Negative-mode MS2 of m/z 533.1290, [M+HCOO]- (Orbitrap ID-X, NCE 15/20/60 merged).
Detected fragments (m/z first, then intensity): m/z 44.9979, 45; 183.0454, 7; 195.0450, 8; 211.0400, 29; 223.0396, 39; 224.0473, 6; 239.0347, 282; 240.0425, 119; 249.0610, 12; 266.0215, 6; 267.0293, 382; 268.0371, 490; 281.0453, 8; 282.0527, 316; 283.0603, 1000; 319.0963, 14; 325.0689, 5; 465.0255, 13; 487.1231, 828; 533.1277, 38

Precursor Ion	C25H25O13-
Neutral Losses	CH2O2 (formic acid from the adduct) to 487.1231
Formula	C24H24O11
Groups	ester, phenol, alcohol, methoxy, glycoside, benzene ring
Smiles	O(CC1OC(Oc2cc3occ(-c4ccc(O)cc4)c(=O)c3cc2OC)C(O)C(O)C1O)C(C)=O
Name	6''-O-ACETYLGLYCITIN
Main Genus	Glycine
